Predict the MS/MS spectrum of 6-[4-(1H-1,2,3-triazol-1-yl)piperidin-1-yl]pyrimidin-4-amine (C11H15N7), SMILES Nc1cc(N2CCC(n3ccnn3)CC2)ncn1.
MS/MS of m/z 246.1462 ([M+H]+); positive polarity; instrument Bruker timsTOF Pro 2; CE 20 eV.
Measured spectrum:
# Big peaks (above 30% of base peak)
246.1466 / 177.1140 / 123.0671
# Mid-size peaks (5-30%)
149.0827 / 136.0753
# Small peaks (below 5%)
163.0989
